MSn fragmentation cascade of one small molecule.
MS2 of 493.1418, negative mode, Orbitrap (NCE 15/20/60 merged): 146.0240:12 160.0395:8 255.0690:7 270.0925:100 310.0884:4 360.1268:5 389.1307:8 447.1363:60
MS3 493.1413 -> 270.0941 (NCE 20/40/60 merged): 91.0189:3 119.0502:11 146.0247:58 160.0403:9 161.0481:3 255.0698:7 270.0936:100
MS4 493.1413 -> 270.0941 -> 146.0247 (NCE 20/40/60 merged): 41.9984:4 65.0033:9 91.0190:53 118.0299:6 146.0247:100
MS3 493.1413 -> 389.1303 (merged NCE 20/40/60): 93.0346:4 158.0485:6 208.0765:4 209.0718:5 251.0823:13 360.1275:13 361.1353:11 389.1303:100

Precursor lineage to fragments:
C26H22FN2O7- -(C10H9NO5)-> C16H13FNO2- -(C8H9F)-> C8H4NO2-
C26H22FN2O7- -(C3H4O4)-> C23H18FN2O3-
Ionized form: [M+HCOO]-. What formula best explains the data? C25H21FN2O5. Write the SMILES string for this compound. O=C(COc1cccc2c1CCN(Cc1ccc(F)cc1)C2=O)Nc1ccc2c(c1)OCO2.
